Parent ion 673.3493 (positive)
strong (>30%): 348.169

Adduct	[2M+Na]+
Formula	C19H23N3O2
Precursor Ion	C38H46N6NaO4+
Instrument	Bruker timsTOF Pro 2
Collision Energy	40 eV
Ccs	247.8
